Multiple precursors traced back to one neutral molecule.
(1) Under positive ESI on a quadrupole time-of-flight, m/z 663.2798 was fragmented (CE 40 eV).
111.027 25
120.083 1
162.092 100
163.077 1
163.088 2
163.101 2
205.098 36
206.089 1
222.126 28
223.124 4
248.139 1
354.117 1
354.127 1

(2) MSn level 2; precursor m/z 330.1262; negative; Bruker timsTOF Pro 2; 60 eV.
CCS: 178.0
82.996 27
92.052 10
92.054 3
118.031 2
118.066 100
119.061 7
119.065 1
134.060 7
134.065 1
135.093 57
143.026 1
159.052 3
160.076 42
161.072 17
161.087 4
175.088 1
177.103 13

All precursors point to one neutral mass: 331.1363 from 663.2798 as [2M+H]+; 331.1335 from 330.1262 as [M-H]-.
{"formula": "C17H21N3O2S", "fragments": "from the [M-H]- precursor, 161.072 C9H9N2O-; 160.076 C10H10NO-; 135.093 C8H11N2-; 118.066 C8H8N-; 82.996 C4H3S-", "smiles": "c1csc(C(C)NC(=O)NC(C)c2cccc(NC(C)=O)c2)c1"}
